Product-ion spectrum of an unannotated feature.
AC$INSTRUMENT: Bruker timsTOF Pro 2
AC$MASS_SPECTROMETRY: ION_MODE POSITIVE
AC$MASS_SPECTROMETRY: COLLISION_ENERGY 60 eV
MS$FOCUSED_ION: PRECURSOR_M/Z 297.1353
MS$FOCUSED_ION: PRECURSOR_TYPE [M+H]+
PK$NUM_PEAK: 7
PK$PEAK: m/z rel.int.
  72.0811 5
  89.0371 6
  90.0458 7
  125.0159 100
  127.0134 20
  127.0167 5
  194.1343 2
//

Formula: C15H21ClN2O2
Smiles: CC(=O)NC(C(=O)N(C)Cc1cccc(Cl)c1)C(C)C
